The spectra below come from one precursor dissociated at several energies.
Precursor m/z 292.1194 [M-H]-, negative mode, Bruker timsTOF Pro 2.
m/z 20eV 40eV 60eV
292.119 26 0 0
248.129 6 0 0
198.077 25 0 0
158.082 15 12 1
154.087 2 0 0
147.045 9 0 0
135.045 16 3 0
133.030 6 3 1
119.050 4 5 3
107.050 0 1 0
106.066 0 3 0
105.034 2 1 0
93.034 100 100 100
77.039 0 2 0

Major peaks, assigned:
198.077 C9H12NO4-, 158.082 C7H12NO3-, 135.045 C8H7O2-, 93.034 C6H5O-
Suggest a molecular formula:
C15H19NO5
Deduced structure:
O=C(O)CN(C(=O)COc1ccccc1)C1CCOCC1
